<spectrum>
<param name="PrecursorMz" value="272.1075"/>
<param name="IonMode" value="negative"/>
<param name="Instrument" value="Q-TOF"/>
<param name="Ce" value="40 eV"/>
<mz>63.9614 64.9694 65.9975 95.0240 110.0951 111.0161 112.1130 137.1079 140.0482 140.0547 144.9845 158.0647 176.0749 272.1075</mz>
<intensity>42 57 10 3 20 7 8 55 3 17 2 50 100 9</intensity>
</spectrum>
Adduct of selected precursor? [M-H]-. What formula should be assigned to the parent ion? C11H18N3O3S-. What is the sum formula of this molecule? C11H19N3O3S. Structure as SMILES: Cc1onc(N)c1S(=O)(=O)NC1CCCC1(C)C.
